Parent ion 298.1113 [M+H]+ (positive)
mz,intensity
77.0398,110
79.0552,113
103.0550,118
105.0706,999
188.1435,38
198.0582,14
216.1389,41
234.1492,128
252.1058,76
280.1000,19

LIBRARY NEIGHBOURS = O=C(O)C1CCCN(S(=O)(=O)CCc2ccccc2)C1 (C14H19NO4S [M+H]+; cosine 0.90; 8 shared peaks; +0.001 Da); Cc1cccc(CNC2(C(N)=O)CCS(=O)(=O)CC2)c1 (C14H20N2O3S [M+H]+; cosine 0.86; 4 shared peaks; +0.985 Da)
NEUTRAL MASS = 297.1035
FORMULA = C14H19NO4S
FRAGMENTS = 252.1058 C13H18NO2S+, 105.0706 C8H9+, 103.0550 C8H7+, 79.0552 C6H7+, 77.0398 C6H5+
SMILES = O=C(O)C1CCN(S(=O)(=O)CCc2ccccc2)CC1
INSTRUMENT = Bruker timsTOF Pro 2
COLLISION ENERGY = 20/40/60 eV combined
CCS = 159.8
